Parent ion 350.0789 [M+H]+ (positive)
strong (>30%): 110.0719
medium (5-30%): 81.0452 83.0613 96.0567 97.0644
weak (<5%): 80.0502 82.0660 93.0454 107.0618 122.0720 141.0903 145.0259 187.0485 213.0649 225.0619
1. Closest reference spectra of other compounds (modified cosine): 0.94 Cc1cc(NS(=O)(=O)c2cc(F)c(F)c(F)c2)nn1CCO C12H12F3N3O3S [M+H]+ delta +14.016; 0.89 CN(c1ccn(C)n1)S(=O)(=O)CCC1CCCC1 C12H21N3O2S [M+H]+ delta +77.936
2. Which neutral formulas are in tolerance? C10H16ClN7O3S (-2.2 ppm), C13H14F3N3O3S (+2.4 ppm), C9H16ClF3N5O2P (+9.7 ppm); 107 CHNOPSFCl formulas within 10 ppm
3. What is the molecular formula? C13H14F3N3O3S
4. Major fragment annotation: 83.0613 C4H7N2+, 81.0452 C4H5N2+
5. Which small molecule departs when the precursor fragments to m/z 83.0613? C9H8F3NO3S
6. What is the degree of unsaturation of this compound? 7
7. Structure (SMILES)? Cc1cc(NS(=O)(=O)c2ccc(C(F)(F)F)cc2)nn1CCO
8. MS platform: Bruker timsTOF Pro 2
9. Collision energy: 60 eV
10. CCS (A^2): 174.7
